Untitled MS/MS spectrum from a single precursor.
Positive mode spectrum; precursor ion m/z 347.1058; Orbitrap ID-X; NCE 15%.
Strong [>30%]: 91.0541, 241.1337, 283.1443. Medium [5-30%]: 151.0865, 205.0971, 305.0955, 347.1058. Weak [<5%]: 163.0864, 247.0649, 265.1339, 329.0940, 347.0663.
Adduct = [M+H]+
Precursor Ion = C17H19N2O4S+
Neutral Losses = C2H2O (ketene) to 305.0955
Diagnostic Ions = 91.0541 = benzyl/tropylium
Formula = C17H18N2O4S
Rdbe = 10
Groups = amide, benzene ring
Smiles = CC(=O)Nc1cccc(NC(=O)CS(=O)(=O)Cc2ccccc2)c1
